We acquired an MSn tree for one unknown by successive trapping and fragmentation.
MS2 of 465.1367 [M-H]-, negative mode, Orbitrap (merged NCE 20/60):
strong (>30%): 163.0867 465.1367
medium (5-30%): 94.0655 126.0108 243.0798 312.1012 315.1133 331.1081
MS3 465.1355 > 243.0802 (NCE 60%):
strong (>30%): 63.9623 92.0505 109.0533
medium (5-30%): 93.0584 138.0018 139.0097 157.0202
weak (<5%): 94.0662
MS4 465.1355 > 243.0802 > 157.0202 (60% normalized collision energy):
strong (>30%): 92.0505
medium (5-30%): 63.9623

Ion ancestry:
C21H26ClN4O4S- -(C11H11ClN2O)-> C10H15N2O3S- -(C4H8NO)-> C6H7NO2S-
{"formula": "C21H27ClN4O4S", "smiles": "Cc1[nH]c(C(=O)N2CCN(c3cccc(Cl)c3)CC2)c(C)c1S(=O)(=O)N1CCOCC1", "name": "4-({5-[4-(3-CHLOROPHENYL)PIPERAZINE-1-CARBONYL]-2,4-DIMETHYL-1H-PYRROL-3-YL}SULFONYL)MORPHOLINE"}
